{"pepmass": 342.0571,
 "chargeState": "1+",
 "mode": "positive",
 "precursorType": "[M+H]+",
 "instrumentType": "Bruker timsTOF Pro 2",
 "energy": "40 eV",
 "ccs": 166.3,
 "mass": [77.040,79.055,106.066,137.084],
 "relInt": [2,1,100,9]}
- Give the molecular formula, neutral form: C15H16ClNO4S
- Unsaturation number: 8
- 2D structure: COc1ccc(Cl)cc1S(=O)(=O)N(CCO)c1ccccc1
